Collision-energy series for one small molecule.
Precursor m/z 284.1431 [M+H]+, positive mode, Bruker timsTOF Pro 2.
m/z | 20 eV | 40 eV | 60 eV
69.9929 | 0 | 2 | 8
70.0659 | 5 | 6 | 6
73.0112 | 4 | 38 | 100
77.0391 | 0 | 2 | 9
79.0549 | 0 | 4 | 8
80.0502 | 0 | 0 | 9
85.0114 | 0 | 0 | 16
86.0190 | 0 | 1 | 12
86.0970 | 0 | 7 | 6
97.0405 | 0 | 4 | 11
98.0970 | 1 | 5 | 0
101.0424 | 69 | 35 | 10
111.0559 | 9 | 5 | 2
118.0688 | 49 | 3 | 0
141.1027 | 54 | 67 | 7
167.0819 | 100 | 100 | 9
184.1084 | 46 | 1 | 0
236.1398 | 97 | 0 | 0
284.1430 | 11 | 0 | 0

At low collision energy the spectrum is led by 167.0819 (C8H11N2O2+); at high energy, 73.0112 (C3H5S+) takes over.
Question: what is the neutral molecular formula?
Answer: C13H21N3O2S
Question: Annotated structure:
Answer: CSC1(CNC(=O)Nc2cc(C(C)(C)C)on2)CC1
